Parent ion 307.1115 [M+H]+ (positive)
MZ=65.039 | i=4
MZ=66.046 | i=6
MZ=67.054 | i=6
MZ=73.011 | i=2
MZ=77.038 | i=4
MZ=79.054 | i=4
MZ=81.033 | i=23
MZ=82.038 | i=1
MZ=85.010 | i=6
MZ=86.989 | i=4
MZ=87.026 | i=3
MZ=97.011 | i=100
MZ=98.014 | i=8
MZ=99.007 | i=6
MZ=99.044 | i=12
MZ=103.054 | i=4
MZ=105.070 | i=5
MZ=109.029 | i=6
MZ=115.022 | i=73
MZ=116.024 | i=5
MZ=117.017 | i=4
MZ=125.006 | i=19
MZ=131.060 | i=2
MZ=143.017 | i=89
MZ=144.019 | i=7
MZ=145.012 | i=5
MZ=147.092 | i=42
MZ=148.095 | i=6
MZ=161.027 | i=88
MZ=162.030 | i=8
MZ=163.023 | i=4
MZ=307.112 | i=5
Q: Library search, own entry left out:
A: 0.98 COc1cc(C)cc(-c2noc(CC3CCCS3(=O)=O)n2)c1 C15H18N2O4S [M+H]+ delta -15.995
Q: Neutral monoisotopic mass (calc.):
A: 306.1038
Q: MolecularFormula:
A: C15H18N2O3S
Q: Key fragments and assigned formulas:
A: 147.092 C9H11N2+, 115.022 C5H7OS+, 85.010 C4H5S+, 67.054 C5H7+, 66.046 C5H6+
Q: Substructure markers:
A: 77.038 = phenyl
Q: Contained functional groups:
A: sulfone; benzene ring
Q: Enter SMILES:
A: CCc1ccc(-c2noc(CC3CCCS3(=O)=O)n2)cc1
Q: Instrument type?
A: Bruker timsTOF Pro 2
Q: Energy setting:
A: stepped 20/40/60 eV
Q: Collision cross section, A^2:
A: 170.2
